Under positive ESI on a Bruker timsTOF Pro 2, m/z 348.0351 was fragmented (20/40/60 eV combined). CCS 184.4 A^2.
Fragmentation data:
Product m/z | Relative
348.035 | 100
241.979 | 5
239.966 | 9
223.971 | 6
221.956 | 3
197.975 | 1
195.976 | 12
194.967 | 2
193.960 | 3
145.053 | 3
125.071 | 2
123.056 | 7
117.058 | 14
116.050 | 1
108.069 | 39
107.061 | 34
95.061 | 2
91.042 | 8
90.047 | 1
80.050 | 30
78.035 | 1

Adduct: [M+H]+
Formula: C15H14BrN3O2
Smiles: O=C(Nc1cc(CO)ccn1)c1cc(Br)cnc1C1CC1
